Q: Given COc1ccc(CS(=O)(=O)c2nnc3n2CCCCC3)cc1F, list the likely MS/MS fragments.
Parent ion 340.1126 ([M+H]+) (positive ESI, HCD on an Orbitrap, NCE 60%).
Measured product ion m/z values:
55.0540 [3]
67.0539 [2]
77.0382 [4]
95.0484 [7]
96.0553 [6]
96.0804 [3]
97.0631 [2]
105.0331 [9]
109.0445 [3]
113.0580 [3]
139.0550 [100]
150.1022 [10]
190.0773 [4]
207.0801 [3]
245.1321 [7]
261.1272 [3]
